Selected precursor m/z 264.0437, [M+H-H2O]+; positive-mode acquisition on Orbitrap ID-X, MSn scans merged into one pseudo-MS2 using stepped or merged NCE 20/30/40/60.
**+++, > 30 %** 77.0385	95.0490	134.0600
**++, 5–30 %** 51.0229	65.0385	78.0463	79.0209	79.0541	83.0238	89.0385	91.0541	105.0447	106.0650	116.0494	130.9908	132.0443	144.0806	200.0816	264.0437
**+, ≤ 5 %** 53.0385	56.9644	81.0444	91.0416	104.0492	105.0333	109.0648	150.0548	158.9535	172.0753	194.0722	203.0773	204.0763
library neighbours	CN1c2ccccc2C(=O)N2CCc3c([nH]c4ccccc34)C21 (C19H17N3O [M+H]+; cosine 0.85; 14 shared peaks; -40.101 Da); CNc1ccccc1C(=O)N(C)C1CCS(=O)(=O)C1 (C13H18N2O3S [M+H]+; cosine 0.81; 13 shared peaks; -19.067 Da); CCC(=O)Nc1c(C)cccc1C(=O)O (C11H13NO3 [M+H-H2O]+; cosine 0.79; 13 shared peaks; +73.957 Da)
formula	C11H11N3O4S
smiles	CN(c1ccccc1C(=O)O)S(=O)(=O)c1cn[nH]c1
